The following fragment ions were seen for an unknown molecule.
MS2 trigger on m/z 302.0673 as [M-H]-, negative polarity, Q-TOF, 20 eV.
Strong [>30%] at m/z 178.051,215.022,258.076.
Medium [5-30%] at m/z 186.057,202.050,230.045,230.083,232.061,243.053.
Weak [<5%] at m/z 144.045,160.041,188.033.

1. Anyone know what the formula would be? C15H13NO6
2. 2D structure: O=C(NCc1ccc(C(=O)O)o1)c1ccc2c(c1)OCCO2
